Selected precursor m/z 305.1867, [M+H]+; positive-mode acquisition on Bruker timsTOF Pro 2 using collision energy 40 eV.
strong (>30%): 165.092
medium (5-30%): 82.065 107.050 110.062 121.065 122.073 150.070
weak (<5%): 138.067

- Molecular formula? C17H24N2O3
- Can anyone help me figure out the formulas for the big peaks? 165.092 C10H13O2+; 150.070 C9H10O2+; 122.073 C8H10O+; 121.065 C8H9O+; 110.062 C6H8NO+; 107.050 C7H7O+; 82.065 C5H8N+
- What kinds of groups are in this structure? methoxy; tertiary amine; benzene ring
- Structural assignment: COc1cc(C)c(CN(C)Cc2c(C)noc2C)cc1OC
